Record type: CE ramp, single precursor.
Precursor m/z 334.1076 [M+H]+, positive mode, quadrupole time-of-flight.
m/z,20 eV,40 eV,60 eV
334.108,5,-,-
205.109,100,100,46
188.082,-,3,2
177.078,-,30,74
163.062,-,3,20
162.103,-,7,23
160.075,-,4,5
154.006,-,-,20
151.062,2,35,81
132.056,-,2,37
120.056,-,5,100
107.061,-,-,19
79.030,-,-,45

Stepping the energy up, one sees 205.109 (C10H13N4O+) lose its lead to 120.056 (C6H6N3+).
Product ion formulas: 205.109 C10H13N4O+; 177.078 C8H9N4O+; 163.062 C7H7N4O+; 162.103 C9H12N3+; 154.006 C7H5ClNO+; 151.062 C6H7N4O+; 132.056 C7H6N3+; 120.056 C6H6N3+. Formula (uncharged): C15H16ClN5O2. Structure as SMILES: NC(=O)c1ccc(N2CCCC(Oc3ccc(Cl)cn3)C2)nn1. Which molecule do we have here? 6-{3-[(5-chloropyridin-2-yl)oxy]piperidin-1-yl}pyridazine-3-carboxamide.
